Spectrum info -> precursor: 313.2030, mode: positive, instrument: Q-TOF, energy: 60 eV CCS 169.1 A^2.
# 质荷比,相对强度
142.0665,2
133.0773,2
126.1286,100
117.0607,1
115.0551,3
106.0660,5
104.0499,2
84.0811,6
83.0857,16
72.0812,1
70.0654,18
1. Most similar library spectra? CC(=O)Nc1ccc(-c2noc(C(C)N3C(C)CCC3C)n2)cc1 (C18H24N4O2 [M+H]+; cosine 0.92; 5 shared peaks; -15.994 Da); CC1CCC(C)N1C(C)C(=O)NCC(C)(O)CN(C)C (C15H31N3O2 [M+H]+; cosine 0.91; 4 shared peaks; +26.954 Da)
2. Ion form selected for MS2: [M+H]+
3. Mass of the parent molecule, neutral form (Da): 312.1950
4. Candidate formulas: C18H24N4O (+2.3 ppm), C17H29ClN2O (-3.6 ppm), C10H28N6O3S (+4.4 ppm), C17H28O5 (+6.6 ppm); 20 CHNOPSFCl formulas within 10 ppm
5. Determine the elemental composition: C18H24N4O
6. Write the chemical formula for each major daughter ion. 126.1286 C8H16N+, 83.0857 C6H11+, 70.0654 C4H8N+
7. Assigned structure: CC1CCC(C)N1C(C)C(=O)Nc1c[nH]nc1-c1ccccc1
